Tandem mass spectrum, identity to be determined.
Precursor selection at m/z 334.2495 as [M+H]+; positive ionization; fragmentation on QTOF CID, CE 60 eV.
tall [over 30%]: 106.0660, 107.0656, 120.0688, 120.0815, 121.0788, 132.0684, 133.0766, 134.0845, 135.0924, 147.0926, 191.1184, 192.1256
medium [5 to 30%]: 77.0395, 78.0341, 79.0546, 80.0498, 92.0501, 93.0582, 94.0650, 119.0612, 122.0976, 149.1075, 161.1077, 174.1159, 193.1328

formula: C19H31N3O2
smiles: C1(C)CN(c2ccc(CNC3CC(OCC)C3(C)C)cn2)CCO1
name: 3-ethoxy-2,2-dimethyl-N-{[6-(2-methylmorpholin-4-yl)pyridin-3-yl]methyl}cyclobutan-1-amine
